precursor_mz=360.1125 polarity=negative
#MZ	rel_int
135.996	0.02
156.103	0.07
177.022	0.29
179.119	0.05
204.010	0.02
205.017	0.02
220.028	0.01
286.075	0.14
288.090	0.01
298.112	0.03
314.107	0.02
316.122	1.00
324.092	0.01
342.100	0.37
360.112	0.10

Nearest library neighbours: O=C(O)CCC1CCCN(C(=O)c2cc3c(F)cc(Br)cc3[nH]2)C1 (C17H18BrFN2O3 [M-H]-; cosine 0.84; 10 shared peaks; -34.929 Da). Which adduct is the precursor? [M-H]-. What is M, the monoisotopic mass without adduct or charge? 361.1193. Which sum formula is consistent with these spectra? C18H20ClN3O3. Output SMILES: O=C(O)CCC1CCCN(C(=O)c2cc(-c3ccc(Cl)cc3)[nH]n2)C1. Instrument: Bruker timsTOF Pro 2. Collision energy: 40 eV. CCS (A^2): 190.0.
